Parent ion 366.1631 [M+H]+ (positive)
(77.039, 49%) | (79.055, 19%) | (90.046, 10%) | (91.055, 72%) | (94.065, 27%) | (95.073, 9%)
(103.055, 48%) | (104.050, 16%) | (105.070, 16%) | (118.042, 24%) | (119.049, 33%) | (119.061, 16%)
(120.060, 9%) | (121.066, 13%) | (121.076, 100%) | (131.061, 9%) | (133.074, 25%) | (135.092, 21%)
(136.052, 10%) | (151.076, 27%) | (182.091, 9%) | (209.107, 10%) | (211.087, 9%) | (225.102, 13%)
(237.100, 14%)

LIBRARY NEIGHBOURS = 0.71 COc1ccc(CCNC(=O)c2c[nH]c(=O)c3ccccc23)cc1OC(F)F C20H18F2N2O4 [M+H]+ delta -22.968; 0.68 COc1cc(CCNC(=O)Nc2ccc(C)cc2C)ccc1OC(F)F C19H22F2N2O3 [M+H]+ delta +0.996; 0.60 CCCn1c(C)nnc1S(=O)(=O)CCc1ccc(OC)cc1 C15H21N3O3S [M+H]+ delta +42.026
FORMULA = C18H21F2N3O3
FRAGMENTS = 121.076 C7H9N2+, 91.055 C7H7+, 77.039 C6H5+
RDBE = 9
GROUPS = amide, methoxy, benzene ring, pyrazole
SMILES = COc1ccc(CCNC(=O)C2CCCc3[nH]ncc32)cc1OC(F)F
INSTRUMENT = Bruker timsTOF Pro 2
COLLISION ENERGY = 60 eV
CCS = 175.1
